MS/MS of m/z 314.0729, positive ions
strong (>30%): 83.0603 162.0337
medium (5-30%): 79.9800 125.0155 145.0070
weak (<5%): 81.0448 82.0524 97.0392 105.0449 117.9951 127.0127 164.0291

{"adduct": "[M+H]+", "formula": "C13H16ClN3O2S", "smiles": "CCC(NS(=O)(=O)c1cnn(C)c1)c1cccc(Cl)c1", "instrument": "Bruker timsTOF Pro 2", "collision_energy": "40 eV", "ccs": "166.3"}
